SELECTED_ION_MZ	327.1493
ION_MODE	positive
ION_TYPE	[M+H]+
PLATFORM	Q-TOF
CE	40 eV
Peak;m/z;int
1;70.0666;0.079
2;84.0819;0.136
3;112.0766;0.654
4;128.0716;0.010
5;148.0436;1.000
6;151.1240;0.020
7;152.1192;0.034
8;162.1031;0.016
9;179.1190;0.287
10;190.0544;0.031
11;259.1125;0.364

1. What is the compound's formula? C14H22N4O3S
2. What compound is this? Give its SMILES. CS(=O)(=O)N1CCCC1C(=O)N1CCCC1Cn1cccn1
